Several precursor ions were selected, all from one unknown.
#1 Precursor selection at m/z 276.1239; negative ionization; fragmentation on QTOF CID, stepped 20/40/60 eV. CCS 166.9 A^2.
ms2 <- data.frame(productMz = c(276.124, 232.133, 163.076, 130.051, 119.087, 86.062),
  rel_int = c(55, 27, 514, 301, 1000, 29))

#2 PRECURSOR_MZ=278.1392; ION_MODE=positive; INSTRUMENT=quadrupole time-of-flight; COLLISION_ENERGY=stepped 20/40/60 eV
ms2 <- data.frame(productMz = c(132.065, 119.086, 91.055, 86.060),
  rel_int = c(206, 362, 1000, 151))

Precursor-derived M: 277.1312 from 276.1239 as [M-H]-; 277.1319 from 278.1392 as [M+H]+.
- Neutral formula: C15H19NO4
- Major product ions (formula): from the [M+H]+ precursor, 132.065 C5H10NO3+, 119.086 C9H11+, 91.055 C7H7+, 86.060 C4H8NO+
- Output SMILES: C1OCCN(C(=O)C(CC)c2ccccc2)C1C(=O)O
- Substance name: 4-(2-phenylbutanoyl)morpholine-3-carboxylic acid
